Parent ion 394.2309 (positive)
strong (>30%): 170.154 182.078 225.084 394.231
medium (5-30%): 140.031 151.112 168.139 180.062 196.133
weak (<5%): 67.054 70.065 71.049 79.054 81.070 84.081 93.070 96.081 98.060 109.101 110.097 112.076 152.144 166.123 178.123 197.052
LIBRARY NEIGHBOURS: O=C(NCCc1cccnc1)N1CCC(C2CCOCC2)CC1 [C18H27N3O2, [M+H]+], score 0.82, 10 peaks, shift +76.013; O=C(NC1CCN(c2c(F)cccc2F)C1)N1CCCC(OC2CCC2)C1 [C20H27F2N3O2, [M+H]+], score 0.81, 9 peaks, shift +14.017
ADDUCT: [M+H]+
FORMULA: C21H29F2N3O2
PRECURSOR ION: C21H30F2N3O2+
FRAGMENTS: 225.084 C11H11F2N2O+; 182.078 C10H10F2N+; 170.154 C10H20NO+
SMILES: O=C(NC1CCN(c2c(F)cccc2F)C1)N1CCCC(C2CCCCO2)C1
NAME: N-[1-(2,6-difluorophenyl)pyrrolidin-3-yl]-3-(oxan-2-yl)piperidine-1-carboxamide
INSTRUMENT: Bruker timsTOF Pro 2
COLLISION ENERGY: 20/40/60 eV combined
CCS: 191.9
